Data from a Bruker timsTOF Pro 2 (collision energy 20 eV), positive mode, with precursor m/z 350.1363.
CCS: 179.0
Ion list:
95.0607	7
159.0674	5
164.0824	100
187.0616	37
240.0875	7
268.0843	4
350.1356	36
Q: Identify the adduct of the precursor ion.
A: [M+H]+
Q: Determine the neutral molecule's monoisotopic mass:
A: 349.1287
Q: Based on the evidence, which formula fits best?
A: C17H15N7O2
Q: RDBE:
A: 14
Q: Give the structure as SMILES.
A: Cc1cnn(Cc2cc(C(=O)Nc3cccc(-c4nnc[nH]4)c3)no2)c1
Q: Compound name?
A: 5-[(4-methyl-1H-pyrazol-1-yl)methyl]-N-[3-(4H-1,2,4-triazol-3-yl)phenyl]-1,2-oxazole-3-carboxamide
